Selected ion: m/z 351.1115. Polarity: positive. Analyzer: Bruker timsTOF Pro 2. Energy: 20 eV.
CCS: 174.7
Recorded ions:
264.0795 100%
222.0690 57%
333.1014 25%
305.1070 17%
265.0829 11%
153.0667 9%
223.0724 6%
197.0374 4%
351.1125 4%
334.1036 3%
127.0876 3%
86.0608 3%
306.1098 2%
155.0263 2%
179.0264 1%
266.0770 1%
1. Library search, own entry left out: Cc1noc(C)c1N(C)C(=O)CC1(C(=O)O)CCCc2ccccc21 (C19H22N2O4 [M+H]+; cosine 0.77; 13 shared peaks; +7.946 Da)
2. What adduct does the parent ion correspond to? [M+H]+
3. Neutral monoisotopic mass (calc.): 350.1033
4. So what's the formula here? C17H19ClN2O4
5. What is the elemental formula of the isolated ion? C17H20ClN2O4+
6. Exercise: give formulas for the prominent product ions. 333.1014 C17H18ClN2O3+; 305.1070 C16H18ClN2O2+; 222.0690 C12H13ClNO+; 197.0374 C10H10ClO2+; 153.0667 C7H9N2O2+
7. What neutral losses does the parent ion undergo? H2O (water) to 333.1014; CH2O2 (formic acid (or H2O + CO)) to 305.1070
8. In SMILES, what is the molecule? Cc1noc(C)c1N(C)C(=O)CC(C)(C(=O)O)c1ccc(Cl)cc1
